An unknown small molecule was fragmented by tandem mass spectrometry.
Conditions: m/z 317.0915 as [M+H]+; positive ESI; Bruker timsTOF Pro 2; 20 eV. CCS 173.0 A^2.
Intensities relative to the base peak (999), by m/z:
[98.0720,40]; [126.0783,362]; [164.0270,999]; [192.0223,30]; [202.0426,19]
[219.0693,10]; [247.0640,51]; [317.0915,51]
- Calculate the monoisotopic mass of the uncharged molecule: 316.0839
- Composition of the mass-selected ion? C14H14ClN6O+
- Major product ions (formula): 247.0640 C13H12ClN2O+, 164.0270 C9H7ClN+, 126.0783 C4H8N5+
- Annotate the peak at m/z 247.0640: C13H12ClN2O+
- Fragment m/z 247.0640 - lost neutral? CH2N4
- Which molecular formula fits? C14H13ClN6O
- RDBE: 11
- Substructure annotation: amide, benzene ring, indole, aryl chloride
- Write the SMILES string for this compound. O=C(Cc1c[nH]c2cc(Cl)ccc12)NC1(c2nnn[nH]2)CC1
